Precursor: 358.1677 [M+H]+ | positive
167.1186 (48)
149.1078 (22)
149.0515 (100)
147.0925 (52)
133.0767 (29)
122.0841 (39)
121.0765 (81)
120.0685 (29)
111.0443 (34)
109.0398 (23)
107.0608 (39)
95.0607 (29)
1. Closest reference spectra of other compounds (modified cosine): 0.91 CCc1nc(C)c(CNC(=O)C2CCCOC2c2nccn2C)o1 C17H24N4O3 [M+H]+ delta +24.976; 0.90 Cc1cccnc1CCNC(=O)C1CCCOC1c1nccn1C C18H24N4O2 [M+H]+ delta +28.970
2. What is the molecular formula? C18H20FN5O2
3. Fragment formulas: 149.0515 C8H6FN2+; 121.0765 C7H9N2+; 111.0443 C6H7O2+; 107.0608 C6H7N2+; 95.0607 C5H7N2+
4. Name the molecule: (2R,3R)-N-[(5-fluoro-1H-1,3-benzodiazol-2-yl)methyl]-2-(1-methyl-1H-imidazol-2-yl)oxane-3-carboxamide
5. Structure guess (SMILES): Cn1ccnc1C1OCCCC1C(=O)NCc1nc2cc(F)ccc2[nH]1
6. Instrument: Bruker timsTOF Pro 2
7. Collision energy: 60 eV
8. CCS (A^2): 179.7
